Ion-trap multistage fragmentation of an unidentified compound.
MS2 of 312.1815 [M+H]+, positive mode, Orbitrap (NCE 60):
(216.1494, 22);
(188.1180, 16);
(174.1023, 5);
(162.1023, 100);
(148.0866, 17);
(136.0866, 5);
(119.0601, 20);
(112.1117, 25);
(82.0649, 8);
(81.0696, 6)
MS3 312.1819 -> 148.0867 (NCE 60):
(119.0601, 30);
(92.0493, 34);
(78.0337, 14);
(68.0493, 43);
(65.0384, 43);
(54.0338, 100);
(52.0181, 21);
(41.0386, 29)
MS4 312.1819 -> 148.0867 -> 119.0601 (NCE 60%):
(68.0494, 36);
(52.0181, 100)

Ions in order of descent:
C17H22N5O+ -(C9H12N2O)-> C8H10N3+ -(CH3N)-> C7H7N2+
Q: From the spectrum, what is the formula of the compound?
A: C17H21N5O
Q: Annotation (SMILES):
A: C1CCC(COc2ncccn2)CN1c1ccnc(C2CC2)n1
